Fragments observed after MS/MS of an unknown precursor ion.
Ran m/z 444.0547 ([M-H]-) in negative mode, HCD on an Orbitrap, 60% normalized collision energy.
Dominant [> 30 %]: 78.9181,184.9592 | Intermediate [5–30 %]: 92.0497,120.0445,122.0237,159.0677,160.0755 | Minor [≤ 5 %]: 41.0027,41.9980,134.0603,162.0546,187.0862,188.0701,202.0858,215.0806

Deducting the [M-H]- adduct from the precursor gives 444.0547 + 1.0073 = 445.0620 Da.
The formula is C20H20BrN3O4 (-3.9 ppm, RDBE 12).
Peak-by-peak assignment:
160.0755 C10H10NO-, loss of C10H9BrN2O3
120.0445 C7H6NO-, loss of C13H13BrN2O3
92.0497 C6H6N-, loss of C14H13BrN2O4
78.9181 Br-, loss of C20H19N3O4; bromide
Everything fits Cc1cc(Br)ccc1OCC(=O)NNC(=O)c1ccc(NC(=O)C2CC2)cc1, a C20H20BrN3O4 molecule.
Alternative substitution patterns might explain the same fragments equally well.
